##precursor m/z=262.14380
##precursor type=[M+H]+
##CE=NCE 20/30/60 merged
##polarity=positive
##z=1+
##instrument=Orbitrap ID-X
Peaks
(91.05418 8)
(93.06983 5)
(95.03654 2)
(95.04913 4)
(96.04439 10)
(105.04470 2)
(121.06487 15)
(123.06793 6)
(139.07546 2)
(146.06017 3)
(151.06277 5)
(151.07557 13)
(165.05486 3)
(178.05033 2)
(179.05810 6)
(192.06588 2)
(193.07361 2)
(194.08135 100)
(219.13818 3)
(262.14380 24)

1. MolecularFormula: C15H19NO3
2. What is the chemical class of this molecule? Organoheterocyclic compounds > Isoindoles and derivatives > Isoindolines
3. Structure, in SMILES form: COc1c(C)c(OCC=C(C)C)cc2c1CNC2=O
4. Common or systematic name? Zinnimidine
